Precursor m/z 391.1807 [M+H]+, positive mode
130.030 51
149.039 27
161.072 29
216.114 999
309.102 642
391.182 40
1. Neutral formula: C19H26N4O3S
2. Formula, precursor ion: C19H27N4O3S+
3. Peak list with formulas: 309.102 C13H17N4O3S+; 216.114 C12H14N3O+; 130.030 C8H4NO+
4. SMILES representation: CN(C1CCCCC1)S(=O)(=O)N1CCN(C(=O)c2cccc(C#N)c2)CC1
5. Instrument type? Bruker timsTOF Pro 2
6. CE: 20 eV
7. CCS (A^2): 214.1
